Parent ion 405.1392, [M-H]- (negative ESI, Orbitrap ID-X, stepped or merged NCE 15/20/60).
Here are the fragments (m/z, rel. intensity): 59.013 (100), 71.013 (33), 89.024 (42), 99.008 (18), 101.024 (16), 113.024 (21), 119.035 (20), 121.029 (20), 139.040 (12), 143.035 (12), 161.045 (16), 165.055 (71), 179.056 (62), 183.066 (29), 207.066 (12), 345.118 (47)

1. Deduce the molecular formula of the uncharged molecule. C17H26O11
2. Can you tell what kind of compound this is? Terpene glycosides
3. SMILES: C(C)(=O)OC1(C)CC(O)C2(O)C=COC(OC3OC(CO)C(O)C(O)C3O)C12
4. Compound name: 8-O-Acetylharpagide
